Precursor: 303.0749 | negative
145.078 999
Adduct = [M-H]-
Formula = C14H16N4S2
Smiles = Cc1cccc(Nc2nnc(SCCCC#N)s2)c1C
Instrument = Bruker timsTOF Pro 2
Collision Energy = 60 eV
Ccs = 176.5
